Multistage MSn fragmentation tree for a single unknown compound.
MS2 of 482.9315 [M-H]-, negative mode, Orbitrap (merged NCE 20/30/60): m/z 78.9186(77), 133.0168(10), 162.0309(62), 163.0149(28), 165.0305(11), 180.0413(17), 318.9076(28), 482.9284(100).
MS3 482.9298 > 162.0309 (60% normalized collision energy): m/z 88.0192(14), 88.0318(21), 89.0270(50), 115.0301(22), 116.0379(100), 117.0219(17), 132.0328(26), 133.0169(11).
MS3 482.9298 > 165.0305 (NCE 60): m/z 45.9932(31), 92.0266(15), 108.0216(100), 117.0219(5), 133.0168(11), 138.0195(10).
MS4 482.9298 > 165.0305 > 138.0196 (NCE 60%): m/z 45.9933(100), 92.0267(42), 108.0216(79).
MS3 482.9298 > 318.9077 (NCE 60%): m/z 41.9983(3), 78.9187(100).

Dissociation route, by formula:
C16H13Br2N4O4- -(C9H9Br2NO2)-> C7H4N3O2-
C16H13Br2N4O4- -(C9H8Br2N2O)-> C7H5N2O3- -(CHN)-> C6H4NO3-
C16H13Br2N4O4- -(C7H4N2O3)-> C9H9Br2N2O-
So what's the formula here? C16H14Br2N4O4
Translate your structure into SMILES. Cc1c(Br)cc(NCC(=O)NN=Cc2cc([N+](=O)[O-])ccc2O)cc1Br
Compound: L67
